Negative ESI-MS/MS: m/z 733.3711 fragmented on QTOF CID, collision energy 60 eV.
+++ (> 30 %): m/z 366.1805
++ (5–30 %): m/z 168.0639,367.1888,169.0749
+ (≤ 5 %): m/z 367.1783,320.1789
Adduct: [2M-H]-
Formula: C21H25N3O3
Groups: carboxylic acid; amide; benzene ring; pyridine; pyrrolidine
Smiles: O=C(NC1CCC(C(=O)O)CC1)c1cc2ccccc2nc1N1CCCC1
